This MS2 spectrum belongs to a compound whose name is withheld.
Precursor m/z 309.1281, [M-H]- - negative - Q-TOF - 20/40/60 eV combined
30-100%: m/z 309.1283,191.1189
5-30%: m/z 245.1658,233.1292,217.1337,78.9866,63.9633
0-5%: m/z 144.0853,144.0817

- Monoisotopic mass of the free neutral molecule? 310.1351
- What's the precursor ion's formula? C15H21N2O3S-
- Propose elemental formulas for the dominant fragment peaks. 245.1658 C15H21N2O-; 217.1337 C13H17N2O-; 191.1189 C11H15N2O-; 144.0817 C10H10N-; 78.9866 CH3O2S-; 63.9633 O2S-
- Annotation, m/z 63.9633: O2S-
- What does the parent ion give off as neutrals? O2S (sulfur dioxide) to 245.1658
- What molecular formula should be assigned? C15H22N2O3S
- double_bond_equivalents: 6
- Notes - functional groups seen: amide; aniline nitrogen; benzene ring
- Give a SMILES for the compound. CCc1cccc(C)c1NCC(=O)NC1CCS(=O)(=O)C1
